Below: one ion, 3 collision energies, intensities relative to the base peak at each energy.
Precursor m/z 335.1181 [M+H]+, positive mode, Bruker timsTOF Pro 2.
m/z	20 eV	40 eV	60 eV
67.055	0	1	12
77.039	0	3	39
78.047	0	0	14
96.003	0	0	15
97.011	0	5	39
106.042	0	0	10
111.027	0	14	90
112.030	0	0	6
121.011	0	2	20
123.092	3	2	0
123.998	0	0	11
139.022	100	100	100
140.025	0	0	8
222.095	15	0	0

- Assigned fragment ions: 222.095 C12H16NOS+, 139.022 C7H7OS+, 121.011 C7H5S+, 111.027 C6H7S+, 97.011 C5H5S+, 96.003 C5H4S+, 67.055 C5H7+
- Which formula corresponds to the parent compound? C15H18N4O3S
- Elucidated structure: C1C(n2cc(C(=O)O)nn2)CCCN1C(=O)c1sccc1CC
